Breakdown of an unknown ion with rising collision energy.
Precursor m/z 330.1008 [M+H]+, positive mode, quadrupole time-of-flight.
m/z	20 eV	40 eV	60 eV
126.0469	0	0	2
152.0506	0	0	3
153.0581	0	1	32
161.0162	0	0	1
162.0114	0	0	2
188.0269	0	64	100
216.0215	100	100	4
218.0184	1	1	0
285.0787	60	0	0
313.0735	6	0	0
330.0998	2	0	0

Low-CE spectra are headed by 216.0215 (C12H7ClNO+); high-CE spectra are headed by 188.0269 (C11H7ClN+).
{"fragments": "285.0787 C16H14ClN2O+, 216.0215 C12H7ClNO+, 188.0269 C11H7ClN+, 153.0581 C11H7N+", "formula": "C17H16ClN3O2", "smiles": "c1(-c2ccc(Cl)c(C(=O)N3CCCC3C(N)=O)c2)ccccn1"}
